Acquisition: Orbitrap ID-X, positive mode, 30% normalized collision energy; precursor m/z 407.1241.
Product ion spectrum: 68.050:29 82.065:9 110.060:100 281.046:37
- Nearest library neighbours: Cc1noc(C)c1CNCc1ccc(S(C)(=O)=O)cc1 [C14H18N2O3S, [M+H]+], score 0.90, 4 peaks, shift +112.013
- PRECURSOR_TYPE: [M+H]+
- Chemical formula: C20H20F2N2O3S
- Which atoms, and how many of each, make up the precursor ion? C20H21F2N2O3S+
- Compute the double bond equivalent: 11
- Can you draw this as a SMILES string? Cc1noc(C)c1CNC(c1cccc(S(C)(=O)=O)c1)c1cc(F)ccc1F
- Record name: [(2,5-difluorophenyl)(3-methanesulfonylphenyl)methyl][(3,5-dimethyl-1,2-oxazol-4-yl)methyl]amine
